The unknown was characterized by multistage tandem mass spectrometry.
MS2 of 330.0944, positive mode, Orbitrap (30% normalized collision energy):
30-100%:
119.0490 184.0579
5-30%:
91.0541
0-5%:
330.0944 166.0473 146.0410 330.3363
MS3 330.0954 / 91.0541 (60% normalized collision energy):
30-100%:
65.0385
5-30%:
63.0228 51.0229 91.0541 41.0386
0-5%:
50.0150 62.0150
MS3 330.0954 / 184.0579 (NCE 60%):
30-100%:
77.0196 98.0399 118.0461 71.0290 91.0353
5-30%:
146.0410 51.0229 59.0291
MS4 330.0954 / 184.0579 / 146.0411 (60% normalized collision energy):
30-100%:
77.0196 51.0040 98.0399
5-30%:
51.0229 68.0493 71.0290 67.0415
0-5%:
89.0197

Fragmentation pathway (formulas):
C15H15F3NO4+, minus C8H8F3NO4 gives C7H7+
C15H15F3NO4+, minus C9H6O2 gives C6H9F3NO2+, minus FH3O gives C6H6F2NO+
Adduct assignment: [M+H]+. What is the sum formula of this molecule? C15H14F3NO4. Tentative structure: O=C(C1COc2ccccc21)N1CCC(C(=O)O)(C(F)(F)F)C1.
